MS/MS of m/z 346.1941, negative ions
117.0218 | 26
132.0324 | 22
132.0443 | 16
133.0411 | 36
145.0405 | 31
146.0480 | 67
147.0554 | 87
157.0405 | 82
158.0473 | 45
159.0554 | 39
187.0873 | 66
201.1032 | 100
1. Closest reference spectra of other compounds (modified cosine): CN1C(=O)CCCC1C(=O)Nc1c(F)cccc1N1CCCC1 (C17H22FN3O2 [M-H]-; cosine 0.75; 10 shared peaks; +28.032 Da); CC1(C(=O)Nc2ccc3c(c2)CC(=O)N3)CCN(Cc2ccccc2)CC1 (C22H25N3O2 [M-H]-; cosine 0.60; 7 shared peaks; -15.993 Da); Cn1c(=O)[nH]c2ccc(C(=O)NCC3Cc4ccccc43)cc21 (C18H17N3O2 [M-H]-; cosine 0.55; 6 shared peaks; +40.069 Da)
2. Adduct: [M-H]-
3. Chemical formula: C19H26FN3O2
4. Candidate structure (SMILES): C1(CC(=O)Nc2c(F)cccc2N2CCCC2)CCCCN1C(C)=O
5. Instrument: Bruker timsTOF Pro 2
6. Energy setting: 60 eV
7. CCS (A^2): 186.5
